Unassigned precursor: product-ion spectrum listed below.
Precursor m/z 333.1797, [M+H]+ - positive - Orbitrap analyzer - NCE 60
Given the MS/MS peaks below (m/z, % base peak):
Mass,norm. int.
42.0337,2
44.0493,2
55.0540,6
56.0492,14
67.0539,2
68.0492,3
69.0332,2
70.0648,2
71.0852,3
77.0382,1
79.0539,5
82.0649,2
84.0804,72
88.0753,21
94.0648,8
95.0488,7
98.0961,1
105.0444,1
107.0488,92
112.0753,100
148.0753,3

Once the [M+H]+ adduct is accounted for, M = 333.1797 - 1.0073 = 332.1724 Da.
Accurate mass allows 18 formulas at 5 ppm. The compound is C18H24N2O4 (-3.6 ppm, 8 rings plus double bonds).
Observed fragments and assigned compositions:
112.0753 C6H10NO+, loss of C12H15NO3
107.0488 C7H7O+, loss of C11H18N2O3
95.0488 C6H7O+, loss of C12H18N2O3
94.0648 C6H8N+, loss of C12H17NO4
88.0753 C4H10NO+, loss of C14H15NO3
84.0804 C5H10N+, loss of C13H15NO4; tetrahydropyridinium (piperidine type)
79.0539 C6H7+, loss of C12H18N2O4
56.0492 C3H6N+, loss of C15H19NO4
55.0540 C4H7+, loss of C14H18N2O4
Record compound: 2-(3-hydroxyphenyl)-1-[4-(morpholine-4-carbonyl)piperidin-1-yl]ethan-1-one [C18H24N2O4] O=C(Cc1cccc(O)c1)N1CCC(C(=O)N2CCOCC2)CC1
